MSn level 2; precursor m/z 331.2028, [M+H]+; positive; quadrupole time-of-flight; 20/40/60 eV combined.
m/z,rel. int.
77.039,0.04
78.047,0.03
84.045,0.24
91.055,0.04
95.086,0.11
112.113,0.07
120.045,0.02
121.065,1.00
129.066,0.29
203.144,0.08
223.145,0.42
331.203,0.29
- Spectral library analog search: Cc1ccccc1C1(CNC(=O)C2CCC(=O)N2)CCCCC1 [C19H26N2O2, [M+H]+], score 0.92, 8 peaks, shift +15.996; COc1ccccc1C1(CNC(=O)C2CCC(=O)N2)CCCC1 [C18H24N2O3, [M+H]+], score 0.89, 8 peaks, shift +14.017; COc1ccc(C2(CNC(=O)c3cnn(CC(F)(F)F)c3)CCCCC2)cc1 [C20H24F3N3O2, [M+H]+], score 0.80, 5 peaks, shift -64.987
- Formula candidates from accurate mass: C16H27FN2O4 (+0.1 ppm), C10H28FN6O3P (+3.2 ppm), C19H26N2O3 (+3.6 ppm); 26 CHNOPSFCl formulas within 10 ppm
- Formula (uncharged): C19H26N2O3
- Fragment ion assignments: 223.145 C12H19N2O2+; 203.144 C14H19O+; 129.066 C5H9N2O2+; 121.065 C8H9O+; 112.113 C7H14N+; 95.086 C7H11+; 91.055 C7H7+; 84.045 C4H6NO+
- Characteristic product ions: 77.039 = phenyl
- Which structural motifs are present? amide, lactam, methoxy, benzene ring
- Please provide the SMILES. COc1ccc(C2(CNC(=O)C3CCC(=O)N3)CCCCC2)cc1
